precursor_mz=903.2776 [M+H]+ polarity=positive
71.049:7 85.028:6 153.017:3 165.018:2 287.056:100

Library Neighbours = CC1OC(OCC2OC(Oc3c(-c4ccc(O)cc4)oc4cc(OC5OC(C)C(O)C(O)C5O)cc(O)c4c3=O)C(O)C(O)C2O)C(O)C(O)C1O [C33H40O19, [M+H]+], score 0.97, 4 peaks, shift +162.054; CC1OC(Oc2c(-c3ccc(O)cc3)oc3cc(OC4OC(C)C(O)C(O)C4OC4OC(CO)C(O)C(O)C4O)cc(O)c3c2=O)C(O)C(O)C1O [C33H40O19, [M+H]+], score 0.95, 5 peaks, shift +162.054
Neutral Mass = 902.2692
Formula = C39H50O24
Class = Flavonoids / Flavonoid glycosides
Groups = phenol, alcohol, glycoside, benzene ring
Smiles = CC1OC(OCC2OC(Oc3c(-c4ccc(O)cc4)oc4cc(OC5OC(CO)C(O)C(O)C5OC5OC(C)C(O)C(O)C5O)cc(O)c4c3=O)C(O)C(O)C2O)C(O)C(O)C1O
Instrument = Orbitrap ID-X
Collision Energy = NCE 60
